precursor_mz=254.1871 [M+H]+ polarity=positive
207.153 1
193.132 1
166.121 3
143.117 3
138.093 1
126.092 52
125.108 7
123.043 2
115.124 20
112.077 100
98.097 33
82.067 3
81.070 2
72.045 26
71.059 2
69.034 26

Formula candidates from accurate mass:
C10H24FN3O3 (-1.4 ppm), C13H23N3O2 (+3.1 ppm), C8H24ClN7 (+6.5 ppm)
What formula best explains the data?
C13H23N3O2
Write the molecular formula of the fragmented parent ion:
C13H24N3O2+
Enter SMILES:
CC1CC(=O)NC(C(=O)N2CCNC(C)(C)C2)C1
Record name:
(4S,6S)-6-(3,3-dimethylpiperazine-1-carbonyl)-4-methylpiperidin-2-one
Instrument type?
Bruker timsTOF Pro 2
Collision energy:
40 eV
CCS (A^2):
184.8
